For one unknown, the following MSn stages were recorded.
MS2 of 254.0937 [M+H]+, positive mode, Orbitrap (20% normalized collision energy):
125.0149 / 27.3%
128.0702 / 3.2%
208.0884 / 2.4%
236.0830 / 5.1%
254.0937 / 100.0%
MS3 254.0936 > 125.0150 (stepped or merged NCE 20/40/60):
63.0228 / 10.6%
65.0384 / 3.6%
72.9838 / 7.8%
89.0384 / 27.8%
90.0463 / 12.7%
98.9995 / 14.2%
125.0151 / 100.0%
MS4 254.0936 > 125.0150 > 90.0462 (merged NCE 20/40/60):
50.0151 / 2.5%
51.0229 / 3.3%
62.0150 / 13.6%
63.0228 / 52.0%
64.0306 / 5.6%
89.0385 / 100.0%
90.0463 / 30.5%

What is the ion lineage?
C13H17ClNO2+ -(C6H11NO2)-> C7H6Cl+ -(Cl)-> C7H6+
1. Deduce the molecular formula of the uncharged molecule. C13H16ClNO2
2. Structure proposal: O=C(O)C1CCCN(Cc2ccccc2Cl)C1
